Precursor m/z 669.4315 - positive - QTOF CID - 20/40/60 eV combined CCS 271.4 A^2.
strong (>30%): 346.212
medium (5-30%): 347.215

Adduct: [2M+Na]+
Formula: C17H29N3O3
Rdbe: 5
